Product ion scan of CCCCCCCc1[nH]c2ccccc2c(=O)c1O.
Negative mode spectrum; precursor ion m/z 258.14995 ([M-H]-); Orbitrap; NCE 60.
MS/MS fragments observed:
high (>30%) | 173.04840 [C10H7NO2-]
mid (5-30%) | 159.03275 [C9H5NO2-], 186.05632 [C11H8NO2-], 258.15048 [C16H20NO2-]
low (<5%) | 131.03777 [C8H5NO-], 174.05623 [C10H8NO2-], 187.06416 [C11H9NO2-]
